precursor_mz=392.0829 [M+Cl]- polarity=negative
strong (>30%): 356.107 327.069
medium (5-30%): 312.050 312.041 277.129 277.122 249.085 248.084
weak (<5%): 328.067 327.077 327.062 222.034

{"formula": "C18H19N3O3S", "groups": "sulfone, benzene ring, pyrimidine", "smiles": "CCOc1cccc(CNc2ncnc3ccc(S(C)(=O)=O)cc23)c1", "instrument": "Bruker timsTOF Pro 2", "collision_energy": "40 eV", "ccs": "190.4"}
